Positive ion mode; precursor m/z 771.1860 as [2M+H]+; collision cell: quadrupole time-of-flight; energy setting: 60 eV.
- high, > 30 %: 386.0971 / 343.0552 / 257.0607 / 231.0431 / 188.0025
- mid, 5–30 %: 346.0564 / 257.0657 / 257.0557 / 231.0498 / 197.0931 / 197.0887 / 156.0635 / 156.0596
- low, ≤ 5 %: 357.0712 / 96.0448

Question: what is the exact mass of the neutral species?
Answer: 385.0908
Question: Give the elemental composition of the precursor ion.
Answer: C32H35F4N6O8S2+
Question: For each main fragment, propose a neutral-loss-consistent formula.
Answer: 197.0887 C10H11F2N2+; 96.0448 C5H6NO+
Question: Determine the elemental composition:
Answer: C16H17F2N3O4S
Question: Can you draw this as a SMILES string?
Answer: CNS(=O)(=O)c1ccc(C(=O)N2CCN(c3cc(F)ccc3F)CC2)o1
